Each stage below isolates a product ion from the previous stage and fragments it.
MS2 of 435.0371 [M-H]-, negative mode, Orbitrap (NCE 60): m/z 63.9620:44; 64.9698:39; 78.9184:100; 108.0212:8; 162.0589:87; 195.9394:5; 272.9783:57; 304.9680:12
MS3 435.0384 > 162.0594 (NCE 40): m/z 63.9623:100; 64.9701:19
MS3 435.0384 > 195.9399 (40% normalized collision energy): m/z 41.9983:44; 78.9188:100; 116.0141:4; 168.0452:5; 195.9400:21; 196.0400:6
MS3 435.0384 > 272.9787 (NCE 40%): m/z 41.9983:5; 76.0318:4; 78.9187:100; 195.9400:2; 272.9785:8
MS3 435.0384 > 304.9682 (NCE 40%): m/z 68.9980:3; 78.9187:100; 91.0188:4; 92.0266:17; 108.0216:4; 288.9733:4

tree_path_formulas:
C19H20BrN2O3S- -(C13H8BrNO)-> C6H12NO2S-
C19H20BrN2O3S- -(C12H17NO2S)-> C7H3BrNO-
C19H20BrN2O3S- -(C6H12NO2S)-> C13H8BrNO-
formula	C19H21BrN2O3S
smiles	O=C(Nc1cccc(Br)c1)c1cccc(S(=O)(=O)N2CCCCCC2)c1
name	AK-7
